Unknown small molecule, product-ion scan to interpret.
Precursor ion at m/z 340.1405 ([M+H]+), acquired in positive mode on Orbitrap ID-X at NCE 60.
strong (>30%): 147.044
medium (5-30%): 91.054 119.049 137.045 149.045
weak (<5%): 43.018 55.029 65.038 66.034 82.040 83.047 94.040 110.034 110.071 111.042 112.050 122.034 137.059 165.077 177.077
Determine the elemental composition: C17H17N5O3. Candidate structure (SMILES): CCOc1nccn2c(CNC(=O)c3ccc(C(C)=O)cc3)nnc12.
